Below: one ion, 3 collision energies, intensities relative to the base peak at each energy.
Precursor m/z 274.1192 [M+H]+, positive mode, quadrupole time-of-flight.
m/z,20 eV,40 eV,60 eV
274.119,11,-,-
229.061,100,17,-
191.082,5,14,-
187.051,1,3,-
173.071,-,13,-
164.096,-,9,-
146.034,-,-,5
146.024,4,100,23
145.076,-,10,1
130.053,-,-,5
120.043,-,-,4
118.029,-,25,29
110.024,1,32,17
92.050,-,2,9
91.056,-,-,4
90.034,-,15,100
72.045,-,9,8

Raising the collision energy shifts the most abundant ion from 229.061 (C12H9N2O3+) to 90.034 (C6H4N+).
Fragments: 229.061 C12H9N2O3+; 191.082 C10H11N2O2+; 173.071 C10H9N2O+; 146.024 C8H4NO2+; 118.029 C7H4NO+; 110.024 C5H4NO2+; 90.034 C6H4N+
Formula: C14H15N3O3
Smiles: c1c(NC(=O)c2cc(C)on2)cccc1C(=O)N(C)C
Name: N-[3-(dimethylcarbamoyl)phenyl]-5-methyl-1,2-oxazole-3-carboxamide
